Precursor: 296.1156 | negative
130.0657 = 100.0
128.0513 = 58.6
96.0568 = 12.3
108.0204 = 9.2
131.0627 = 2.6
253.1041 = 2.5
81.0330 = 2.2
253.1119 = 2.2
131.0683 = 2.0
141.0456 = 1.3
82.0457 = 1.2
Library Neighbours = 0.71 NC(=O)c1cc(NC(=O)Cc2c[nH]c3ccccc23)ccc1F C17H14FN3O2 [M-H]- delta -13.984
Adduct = [M-H]-
Candidate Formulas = C15H15N5O2 (+1.0 ppm), C9H21Cl2N7 (-2.3 ppm), C12H19ClF3N3 (+3.1 ppm), C14H20ClN3O2 (-5.1 ppm); 25 CHNOPSFCl formulas within 10 ppm
Formula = C15H15N5O2
Smiles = c12ccccc1[nH]cc2CC(=O)Nc1cnn(CC(N)=O)c1
Instrument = Bruker timsTOF Pro 2
Collision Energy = 40 eV
Ccs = 170.6
